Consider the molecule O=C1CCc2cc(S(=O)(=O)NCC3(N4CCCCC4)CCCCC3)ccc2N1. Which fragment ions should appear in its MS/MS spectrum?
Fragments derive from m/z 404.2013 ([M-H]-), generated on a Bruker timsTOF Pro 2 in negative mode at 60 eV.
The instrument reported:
(145.0533 197) / (146.0613 1000) / (160.0644 105) / (161.0486 41) / (210.0234 739)
Collision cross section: 203.9
